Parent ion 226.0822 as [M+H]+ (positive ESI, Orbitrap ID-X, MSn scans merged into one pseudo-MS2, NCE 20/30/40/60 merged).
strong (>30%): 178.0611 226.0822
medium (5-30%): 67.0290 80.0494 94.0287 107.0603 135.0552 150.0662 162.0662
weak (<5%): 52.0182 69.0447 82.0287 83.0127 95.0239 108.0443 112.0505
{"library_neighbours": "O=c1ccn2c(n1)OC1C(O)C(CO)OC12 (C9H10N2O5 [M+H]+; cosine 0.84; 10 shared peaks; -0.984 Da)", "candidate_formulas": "C9H11N3O4 (-0.1 ppm), C7H13F2N3OS (+0.8 ppm), C9H17ClFNS (-2.2 ppm)", "formula": "C9H11N3O4", "precursor_ion": "C9H12N3O4+", "fragments": "178.0611 C8H8N3O2+, 162.0662 C8H8N3O+, 150.0662 C7H8N3O+, 135.0552 C7H7N2O+, 112.0505 C4H6N3O+, 83.0127 C4H3O2+", "smiles": "N=c1ccn2c(n1)OC1C(O)C(CO)OC12"}
